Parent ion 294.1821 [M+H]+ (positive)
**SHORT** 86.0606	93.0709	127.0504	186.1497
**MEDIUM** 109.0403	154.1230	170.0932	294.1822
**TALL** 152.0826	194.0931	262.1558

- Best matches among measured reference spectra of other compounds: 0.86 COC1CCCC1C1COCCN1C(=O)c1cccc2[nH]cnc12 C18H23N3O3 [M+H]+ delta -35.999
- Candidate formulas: C12H24FN3O4 (-0.9 ppm), C15H23N3O3 (+3.0 ppm), C14H28ClNO3 (-3.2 ppm); 14 CHNOPSFCl formulas within 10 ppm
- Elemental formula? C15H23N3O3
- Write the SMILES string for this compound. COC1CCCC1C1COCCN1C(=O)c1c[nH]c(C)n1
- Which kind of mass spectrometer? Bruker timsTOF Pro 2
- Which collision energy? 20 eV
- CCS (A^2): 168.2
